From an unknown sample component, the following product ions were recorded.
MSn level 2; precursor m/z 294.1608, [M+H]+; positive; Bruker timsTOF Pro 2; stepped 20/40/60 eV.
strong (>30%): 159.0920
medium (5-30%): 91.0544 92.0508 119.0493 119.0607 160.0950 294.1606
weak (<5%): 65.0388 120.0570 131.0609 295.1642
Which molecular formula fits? C18H19N3O
Report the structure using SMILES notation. c1cccc2nc(C(C)(C)NC(=O)c3ccccc3C)[nH]c12
